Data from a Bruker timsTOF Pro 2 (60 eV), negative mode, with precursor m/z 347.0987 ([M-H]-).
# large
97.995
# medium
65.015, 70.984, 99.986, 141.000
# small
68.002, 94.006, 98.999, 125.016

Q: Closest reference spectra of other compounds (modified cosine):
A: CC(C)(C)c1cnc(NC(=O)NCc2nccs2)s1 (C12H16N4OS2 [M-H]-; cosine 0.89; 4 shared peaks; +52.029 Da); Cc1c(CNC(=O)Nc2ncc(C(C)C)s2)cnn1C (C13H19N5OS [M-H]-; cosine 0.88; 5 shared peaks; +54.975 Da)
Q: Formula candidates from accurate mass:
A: C16H17FN4O2S (+1.0 ppm), C12H22F2O7S (+1.6 ppm), C9H17F4N6O2P (-7.7 ppm), C20H17N2O2P (+9.2 ppm); 97 CHNOPSFCl formulas within 10 ppm
Q: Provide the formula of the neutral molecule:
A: C16H17FN4O2S
Q: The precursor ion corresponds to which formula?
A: C16H16FN4O2S-
Q: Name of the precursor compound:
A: 2-{[1-(2-fluorobenzoyl)piperidin-4-yl]amino}-1,3-thiazole-4-carboxamide
Q: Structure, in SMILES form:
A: NC(=O)c1csc(NC2CCN(C(=O)c3ccccc3F)CC2)n1
